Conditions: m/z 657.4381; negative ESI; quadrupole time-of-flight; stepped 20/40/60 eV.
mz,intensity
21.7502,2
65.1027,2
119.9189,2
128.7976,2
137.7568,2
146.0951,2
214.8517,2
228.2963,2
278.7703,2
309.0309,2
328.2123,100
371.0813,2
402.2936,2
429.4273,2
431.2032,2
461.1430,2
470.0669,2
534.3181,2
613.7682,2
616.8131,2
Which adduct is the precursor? [2M-H]-. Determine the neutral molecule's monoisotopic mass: 329.2216. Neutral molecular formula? C18H27N5O. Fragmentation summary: 328.2123 C18H26N5O-.
